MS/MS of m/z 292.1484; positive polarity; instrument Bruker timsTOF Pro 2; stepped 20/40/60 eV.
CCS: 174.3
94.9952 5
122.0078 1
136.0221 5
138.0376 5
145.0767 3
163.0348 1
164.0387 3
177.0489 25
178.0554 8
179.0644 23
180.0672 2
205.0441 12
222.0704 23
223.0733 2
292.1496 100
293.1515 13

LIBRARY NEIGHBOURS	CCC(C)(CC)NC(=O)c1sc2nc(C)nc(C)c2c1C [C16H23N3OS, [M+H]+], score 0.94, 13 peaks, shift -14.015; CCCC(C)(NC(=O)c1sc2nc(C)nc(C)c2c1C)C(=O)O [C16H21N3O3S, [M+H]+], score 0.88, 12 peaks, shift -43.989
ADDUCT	[M+H]+
CANDIDATE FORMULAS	C15H21N3OS (+2.0 ppm), C13H26NO2PS (-3.7 ppm), C20H18FN (-4.1 ppm), C7H17F4N7O (-6.7 ppm), C8H18FN9S (+7.3 ppm); 22 CHNOPSFCl formulas within 10 ppm
FORMULA	C15H21N3OS
SMILES	C(C)C(CC)NC(=O)c1sc2nc(C)nc(C)c2c1C
